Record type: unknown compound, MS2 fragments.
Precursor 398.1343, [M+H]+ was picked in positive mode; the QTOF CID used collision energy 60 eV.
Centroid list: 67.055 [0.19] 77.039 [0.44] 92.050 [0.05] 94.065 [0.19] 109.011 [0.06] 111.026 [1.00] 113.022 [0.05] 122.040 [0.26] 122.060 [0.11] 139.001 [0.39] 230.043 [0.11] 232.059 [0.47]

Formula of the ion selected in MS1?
C21H21FN3O2S+
Fragment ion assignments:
232.059 C13H11FNS+; 230.043 C13H9FNS+; 122.060 C7H8NO+; 94.065 C6H8N+; 77.039 C6H5+
Determine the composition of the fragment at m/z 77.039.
C6H5+
Any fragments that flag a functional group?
77.039 = phenyl
Identify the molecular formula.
C21H20FN3O2S
In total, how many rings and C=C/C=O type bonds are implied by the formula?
13
Structural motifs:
amide; benzene ring; pyridine; thiazole; aryl fluoride
Tentative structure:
O=c1cc(C)ccn1CC(=O)NC1CCCc2nc(-c3ccc(F)cc3)sc21
